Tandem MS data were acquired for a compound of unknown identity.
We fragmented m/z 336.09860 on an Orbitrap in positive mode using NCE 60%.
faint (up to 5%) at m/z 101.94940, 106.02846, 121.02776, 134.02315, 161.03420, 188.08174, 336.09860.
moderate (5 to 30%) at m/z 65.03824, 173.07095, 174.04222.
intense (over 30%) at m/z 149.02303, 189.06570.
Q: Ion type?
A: [M+H]+
Q: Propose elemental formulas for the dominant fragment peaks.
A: 188.08174 C10H10N3O+, 174.04222 C9H6N2O2+, 121.02776 C7H5O2+, 65.03824 C5H5+
Q: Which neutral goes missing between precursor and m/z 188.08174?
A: C8H4O3
Q: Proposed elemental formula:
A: C18H13N3O4
Q: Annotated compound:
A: 5-[5-(2H-1,3-BENZODIOXOL-5-YL)-1,2,4-OXADIAZOL-3-YL]-2-ETHYL-1,3-BENZOXAZOLE
Q: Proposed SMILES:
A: o1nc(-c2ccc3oc(CC)nc3c2)nc1-c1ccc2c(c1)OCO2
